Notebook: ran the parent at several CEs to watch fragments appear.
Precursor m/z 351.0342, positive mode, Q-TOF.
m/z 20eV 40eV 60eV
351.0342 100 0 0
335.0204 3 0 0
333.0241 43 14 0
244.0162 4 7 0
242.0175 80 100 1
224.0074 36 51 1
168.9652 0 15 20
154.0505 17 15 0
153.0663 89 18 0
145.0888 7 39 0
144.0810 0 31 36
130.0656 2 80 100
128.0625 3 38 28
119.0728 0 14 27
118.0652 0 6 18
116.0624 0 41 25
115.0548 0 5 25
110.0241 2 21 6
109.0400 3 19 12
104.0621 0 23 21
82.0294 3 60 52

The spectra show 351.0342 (C15H16BrN2O3+) as the strongest signal at low energy, with 130.0656 (C9H8N+) taking its place at high energy.
Which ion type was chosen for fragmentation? [M+H]+. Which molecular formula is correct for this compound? C15H15BrN2O3. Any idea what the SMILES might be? O=C(Cc1ccon1)N1CCOC(c2cccc(Br)c2)C1.
